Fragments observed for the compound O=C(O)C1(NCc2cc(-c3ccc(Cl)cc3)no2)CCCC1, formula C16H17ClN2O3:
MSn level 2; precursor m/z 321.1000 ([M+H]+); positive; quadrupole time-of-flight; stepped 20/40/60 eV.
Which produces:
275.095 999 C15H16ClN2O+
96.081 413 C6H10N+
192.022 287 C10H7ClNO+
321.100 287 C16H18ClN2O3+
111.000 277 C6H4Cl+
164.027 201 C9H7ClN+
209.047 169 C10H10ClN2O+
138.995 104
152.027 95 C8H7ClN+
114.092 90 C6H12NO+
128.050 65 C9H6N+
138.011 64
84.081 59 C5H10N+
67.055 59 C5H7+
218.074 55
75.023 54 C6H3+
